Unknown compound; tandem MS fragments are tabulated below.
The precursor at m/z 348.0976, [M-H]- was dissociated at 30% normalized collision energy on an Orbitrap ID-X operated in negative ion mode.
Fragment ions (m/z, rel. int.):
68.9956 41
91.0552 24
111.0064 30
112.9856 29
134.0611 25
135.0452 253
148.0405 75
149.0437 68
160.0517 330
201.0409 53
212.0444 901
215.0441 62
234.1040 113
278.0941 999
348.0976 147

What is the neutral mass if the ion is [M-H]-? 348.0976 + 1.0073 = 349.1049 Da.
A 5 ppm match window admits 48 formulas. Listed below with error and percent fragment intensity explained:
C14H15F4N3O3 -0.2 ppm, 98%
C12H20FN5O2S2 +1.8 ppm, 98%
C17H14F3N3O2 +3.1 ppm, 98%
Both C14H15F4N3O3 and C17H14F3N3O2 rationalize the MS/MS pattern to the same extent, and the correct formula is C17H14F3N3O2 (+3.1 ppm, RDBE 11).
Assigned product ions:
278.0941 C16H12N3O2-, loss of CHF3
234.1040 C15H12N3-, loss of C2HF3O2
215.0441 C9H6F3N2O-, loss of C8H7NO
212.0444 C9H5F3N3-, loss of C8H8O2
160.0517 C8H6N3O-, loss of C9H7F3O
Portions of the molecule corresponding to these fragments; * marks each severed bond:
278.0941 *C1(O)CC(c2ccncc2)=NN1C(=O)c1cccc(C)c1
215.0441 *N=C(CC(*)(O)C(F)(F)F)c1ccncc1
212.0444 *N1N=C(c2ccncc2)CC1(*)C(F)(F)F
160.0517 *N1N=C(c2ccncc2)CC1(*)O
Conclusion: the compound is Cc1cccc(C(=O)N2N=C(c3ccncc3)CC2(O)C(F)(F)F)c1, formula C17H14F3N3O2.
